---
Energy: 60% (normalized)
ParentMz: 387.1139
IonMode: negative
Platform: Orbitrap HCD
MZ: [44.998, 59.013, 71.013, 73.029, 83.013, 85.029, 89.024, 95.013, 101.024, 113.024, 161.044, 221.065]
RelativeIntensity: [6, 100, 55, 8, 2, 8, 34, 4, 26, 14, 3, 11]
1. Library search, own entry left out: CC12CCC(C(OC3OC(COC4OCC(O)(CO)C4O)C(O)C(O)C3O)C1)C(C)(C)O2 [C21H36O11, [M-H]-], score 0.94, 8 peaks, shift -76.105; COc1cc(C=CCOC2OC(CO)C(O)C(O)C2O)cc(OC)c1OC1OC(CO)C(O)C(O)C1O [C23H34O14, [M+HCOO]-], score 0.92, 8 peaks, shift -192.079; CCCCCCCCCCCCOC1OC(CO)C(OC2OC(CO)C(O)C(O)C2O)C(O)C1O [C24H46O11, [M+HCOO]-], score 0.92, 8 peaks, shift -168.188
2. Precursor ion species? [M+HCOO]-
3. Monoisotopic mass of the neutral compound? 342.1162
4. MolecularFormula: C12H22O11
5. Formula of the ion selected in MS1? C13H23O13-
6. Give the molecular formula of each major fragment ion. 113.024 C5H5O3-, 101.024 C4H5O3-, 89.024 C3H5O3-, 71.013 C3H3O2-, 59.013 C2H3O2-
7. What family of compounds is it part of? Organooxygen compounds
8. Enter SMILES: OCC1OC(OCC2OC(O)C(O)C(O)C2O)C(O)C(O)C1O
9. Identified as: melibiose
10. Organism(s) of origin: Escherichia coli, Homo sapiens and 5 more
